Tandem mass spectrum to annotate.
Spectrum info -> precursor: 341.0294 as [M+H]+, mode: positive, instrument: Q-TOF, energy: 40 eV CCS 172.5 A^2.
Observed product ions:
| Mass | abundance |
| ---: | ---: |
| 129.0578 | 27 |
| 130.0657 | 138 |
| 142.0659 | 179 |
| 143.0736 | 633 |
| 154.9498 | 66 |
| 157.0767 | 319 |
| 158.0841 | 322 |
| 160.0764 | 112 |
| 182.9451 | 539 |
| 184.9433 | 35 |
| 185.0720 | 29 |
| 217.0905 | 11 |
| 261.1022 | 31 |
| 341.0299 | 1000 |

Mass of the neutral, [M+H]+ basis: 341.0294 - 1.0073 = 340.0221 Da
The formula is C17H13BrN2O (+2.9 ppm, RDBE 12).
The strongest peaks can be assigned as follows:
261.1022 C17H13N2O+, loss of hydrogen bromide (BrH)
182.9451 C7H4BrO+, loss of C10H10N2
158.0841 C10H10N2+, loss of C7H4BrO
157.0767 C10H9N2+, loss of C7H5BrO
154.9498 C6H4Br+, loss of C11H10N2O
143.0736 C10H9N+, loss of C7H5BrNO
142.0659 C10H8N+, loss of C7H6BrNO
130.0657 C9H8N+, loss of C8H6BrNO
Product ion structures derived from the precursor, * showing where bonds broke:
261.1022 *c1ccccc1C(=O)NCc1ccc2ncccc2c1
182.9451 *C(=O)c1ccccc1Br
158.0841 *NCc1ccc2ncccc2c1
157.0767 *NCc1ccc2ncccc2c1
Identified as O=C(NCc1ccc2ncccc2c1)c1ccccc1Br (molecular formula C17H13BrN2O).
